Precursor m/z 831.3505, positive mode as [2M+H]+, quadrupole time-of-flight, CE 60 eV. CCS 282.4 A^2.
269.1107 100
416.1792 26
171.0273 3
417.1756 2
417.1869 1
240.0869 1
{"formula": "C22H23F2N3O3"}
